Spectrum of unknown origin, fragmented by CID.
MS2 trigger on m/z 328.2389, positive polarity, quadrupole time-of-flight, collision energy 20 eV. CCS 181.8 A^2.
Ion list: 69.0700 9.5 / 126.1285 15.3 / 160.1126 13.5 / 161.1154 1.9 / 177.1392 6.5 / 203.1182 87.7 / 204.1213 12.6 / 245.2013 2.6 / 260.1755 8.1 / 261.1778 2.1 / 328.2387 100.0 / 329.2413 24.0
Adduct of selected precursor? [M+H]+
Monoisotopic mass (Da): 327.2311
Determine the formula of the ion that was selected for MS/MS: C20H30N3O+
The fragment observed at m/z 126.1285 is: C8H16N+
Which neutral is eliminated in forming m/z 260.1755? C5H8
Formula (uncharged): C20H29N3O
Unsaturation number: 8
Notes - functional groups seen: aniline nitrogen; urea; benzene ring; piperidine
Structure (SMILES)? CC(C1CC1)N(C(=O)NC1CCN(c2ccccc2)CC1)C1CC1
